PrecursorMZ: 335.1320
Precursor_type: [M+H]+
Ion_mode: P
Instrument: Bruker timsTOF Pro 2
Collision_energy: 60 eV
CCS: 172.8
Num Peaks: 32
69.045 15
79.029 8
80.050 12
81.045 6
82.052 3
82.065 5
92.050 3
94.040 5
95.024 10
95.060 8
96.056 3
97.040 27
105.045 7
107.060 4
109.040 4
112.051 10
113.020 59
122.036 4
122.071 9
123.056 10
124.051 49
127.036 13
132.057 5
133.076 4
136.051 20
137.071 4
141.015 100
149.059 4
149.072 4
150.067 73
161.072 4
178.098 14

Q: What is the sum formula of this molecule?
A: C16H16F2N4O2
Q: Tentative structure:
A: O=C(NC1CCCN(c2ncc[nH]c2=O)C1)c1cccc(F)c1F
